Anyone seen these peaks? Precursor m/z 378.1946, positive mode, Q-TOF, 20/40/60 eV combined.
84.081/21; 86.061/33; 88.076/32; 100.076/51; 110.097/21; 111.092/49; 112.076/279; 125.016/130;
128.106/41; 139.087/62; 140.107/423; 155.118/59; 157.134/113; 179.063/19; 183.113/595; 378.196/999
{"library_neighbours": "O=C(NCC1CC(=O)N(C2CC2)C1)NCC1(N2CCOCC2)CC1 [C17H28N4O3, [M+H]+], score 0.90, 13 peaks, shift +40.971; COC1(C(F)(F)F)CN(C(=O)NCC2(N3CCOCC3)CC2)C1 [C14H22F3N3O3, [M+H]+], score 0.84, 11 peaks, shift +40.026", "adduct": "[M+H]+", "candidate_formulas": "C20H28ClN3O2 (+0.8 ppm), C15H28ClF4N3O (+4.3 ppm), C15H25F6N3O (-7.6 ppm), C17H32ClN3O2S (-8.1 ppm), C11H29FN5O6P (+8.9 ppm); 60 CHNOPSFCl formulas within 10 ppm", "formula": "C20H28ClN3O2", "precursor_ion": "C20H29ClN3O2+", "diagnostic_ions": "125.016 = chlorobenzyl; 100.076 = methylene-morpholinium", "smiles": "O=C(NCC1(c2ccc(Cl)cc2)CCC1)NCC1(N2CCOCC2)CC1"}
